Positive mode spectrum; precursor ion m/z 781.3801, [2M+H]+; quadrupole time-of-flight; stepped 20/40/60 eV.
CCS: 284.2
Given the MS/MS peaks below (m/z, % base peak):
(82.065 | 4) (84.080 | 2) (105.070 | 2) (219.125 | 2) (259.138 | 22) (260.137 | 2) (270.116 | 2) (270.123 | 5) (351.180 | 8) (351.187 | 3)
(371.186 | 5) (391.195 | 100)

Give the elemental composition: C20H24F2N4O2
What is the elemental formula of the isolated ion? C40H49F4N8O4+
Can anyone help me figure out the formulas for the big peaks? 82.065 C5H8N+
Which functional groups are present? amide, benzene ring, piperidine, pyrazole
Give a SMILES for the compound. O=C(Cn1ccc(C(F)F)n1)NC1CCN(C(=O)CCc2ccccc2)CC1
